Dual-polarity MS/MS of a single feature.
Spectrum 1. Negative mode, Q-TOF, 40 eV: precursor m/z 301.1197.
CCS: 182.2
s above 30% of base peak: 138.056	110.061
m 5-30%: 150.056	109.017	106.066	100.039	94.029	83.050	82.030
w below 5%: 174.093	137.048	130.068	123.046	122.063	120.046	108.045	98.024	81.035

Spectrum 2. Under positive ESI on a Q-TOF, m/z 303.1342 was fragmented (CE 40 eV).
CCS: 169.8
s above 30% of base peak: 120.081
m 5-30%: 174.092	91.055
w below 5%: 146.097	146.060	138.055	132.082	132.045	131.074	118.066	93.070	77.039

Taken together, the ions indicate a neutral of 302.1270 from 301.1197 as [M-H]-, 302.1269 from 303.1342 as [M+H]+.
formula	C16H18N2O4
fragments	from the [M-H]- precursor, 138.056 C7H8NO2-; 110.061 C6H8NO-; 109.017 C5H3NO2-; 106.066 C7H8N-; 100.039 C4H6NO2-
name	1-[1-(4-methylphenyl)-5-oxopyrrolidine-3-amido]cyclopropane-1-carboxylic acid
smiles	Cc1ccc(N2CC(C(=O)NC3(C(=O)O)CC3)CC2=O)cc1
